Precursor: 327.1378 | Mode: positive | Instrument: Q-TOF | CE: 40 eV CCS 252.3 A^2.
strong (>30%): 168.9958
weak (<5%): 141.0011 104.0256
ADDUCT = [M+H]+
FORMULA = C15H22N2O4S
SMILES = CC(NC(=O)c1ccccc1S(=O)(=O)C(C)C)C(=O)N(C)C
